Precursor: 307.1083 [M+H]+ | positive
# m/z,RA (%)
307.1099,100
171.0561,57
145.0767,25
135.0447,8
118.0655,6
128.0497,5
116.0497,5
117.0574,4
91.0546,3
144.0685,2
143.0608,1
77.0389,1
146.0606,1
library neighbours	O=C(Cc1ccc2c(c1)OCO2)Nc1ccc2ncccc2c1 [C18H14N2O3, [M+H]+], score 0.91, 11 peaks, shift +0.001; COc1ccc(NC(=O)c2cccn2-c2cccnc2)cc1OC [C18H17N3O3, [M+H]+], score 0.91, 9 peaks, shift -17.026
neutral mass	306.1004
formula	C18H14N2O3
fragments	171.0561 C10H7N2O+, 145.0767 C9H9N2+, 135.0447 C8H7O2+, 128.0497 C9H6N+, 118.0655 C8H8N+, 117.0574 C8H7N+, 116.0497 C8H6N+
rdbe	13
groups	amide; benzene ring; pyridine
smiles	c1nc2ccccc2cc1NC(=O)Cc1ccc2c(c1)OCO2
instrument	Bruker timsTOF Pro 2
collision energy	stepped 20/40/60 eV
ccs	175.9
